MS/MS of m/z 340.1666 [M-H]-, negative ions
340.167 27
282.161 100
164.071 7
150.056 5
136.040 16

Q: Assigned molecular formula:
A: C19H23N3O3
Q: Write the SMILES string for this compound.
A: Cc1cccc(OCC(=O)NCCCNC(=O)c2ccc(C)nc2)c1
Q: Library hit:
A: 6-Methyl-N-[3-(2-m-tolyloxy-acetylamino)-propyl]-nicotinamide
Q: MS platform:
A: Orbitrap ID-X
Q: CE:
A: 20% (normalized)
